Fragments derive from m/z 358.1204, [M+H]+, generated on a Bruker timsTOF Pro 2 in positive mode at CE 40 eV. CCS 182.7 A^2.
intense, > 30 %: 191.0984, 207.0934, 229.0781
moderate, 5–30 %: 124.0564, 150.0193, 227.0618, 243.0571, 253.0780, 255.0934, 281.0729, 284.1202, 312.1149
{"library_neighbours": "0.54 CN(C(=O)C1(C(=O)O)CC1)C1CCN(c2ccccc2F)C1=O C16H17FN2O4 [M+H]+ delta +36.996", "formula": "C18H16FN3O4", "fragments": "312.1149 C17H15FN3O2+; 281.0729 C16H10FN2O2+; 207.0934 C11H12FN2O+; 191.0984 C11H12FN2+; 124.0564 C7H7FN+", "neutral_losses": "CH2O2 (formic acid (or H2O + CO)) to 312.1149", "smiles": "CN(C(=O)c1ccc(C(=O)O)nc1)C1CCN(c2ccccc2F)C1=O"}
